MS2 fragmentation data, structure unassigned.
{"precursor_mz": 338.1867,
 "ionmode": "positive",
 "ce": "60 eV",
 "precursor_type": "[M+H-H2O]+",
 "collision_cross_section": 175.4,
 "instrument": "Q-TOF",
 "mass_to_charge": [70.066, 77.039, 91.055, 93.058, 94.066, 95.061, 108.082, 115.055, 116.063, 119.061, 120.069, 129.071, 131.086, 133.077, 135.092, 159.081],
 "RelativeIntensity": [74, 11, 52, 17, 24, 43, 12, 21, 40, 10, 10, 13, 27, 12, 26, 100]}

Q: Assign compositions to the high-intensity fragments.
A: 159.081 C11H11O+; 135.092 C8H11N2+; 94.066 C6H8N+; 91.055 C7H7+; 70.066 C4H8N+
Q: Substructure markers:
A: 77.039 = phenyl
Q: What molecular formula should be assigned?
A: C20H25N3O3
Q: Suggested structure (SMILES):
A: CC1(C)C(NC(=O)c2cccc(-c3cnco3)c2)CC1N1CCOCC1
